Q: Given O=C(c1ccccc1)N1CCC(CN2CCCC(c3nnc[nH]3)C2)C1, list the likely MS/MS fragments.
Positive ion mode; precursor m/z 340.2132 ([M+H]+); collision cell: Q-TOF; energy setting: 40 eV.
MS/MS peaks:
strong (>30%): 105.034 165.114
medium (5-30%): 122.072 77.039 340.214
weak (<5%): 188.108 96.056 96.081
CCS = 180.3
